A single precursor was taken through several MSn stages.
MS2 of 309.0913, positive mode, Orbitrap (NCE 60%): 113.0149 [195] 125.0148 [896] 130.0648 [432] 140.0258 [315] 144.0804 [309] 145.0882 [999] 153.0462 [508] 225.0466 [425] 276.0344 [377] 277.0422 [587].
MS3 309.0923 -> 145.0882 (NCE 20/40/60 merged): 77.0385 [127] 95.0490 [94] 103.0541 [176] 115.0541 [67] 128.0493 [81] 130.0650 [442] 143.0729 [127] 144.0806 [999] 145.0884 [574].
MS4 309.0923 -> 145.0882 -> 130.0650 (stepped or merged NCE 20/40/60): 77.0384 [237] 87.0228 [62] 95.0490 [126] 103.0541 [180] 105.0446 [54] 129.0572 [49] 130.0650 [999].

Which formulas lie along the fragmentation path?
C16H19Cl2N2+ -(C6H8Cl2N)-> C10H11N+ -(CH3)-> C9H8N+
Precursor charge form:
[M+H]+
What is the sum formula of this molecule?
C16H18Cl2N2
Structure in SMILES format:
CC(N)(c1ccc(Cl)cc1)C(C)(N)c1ccc(Cl)cc1
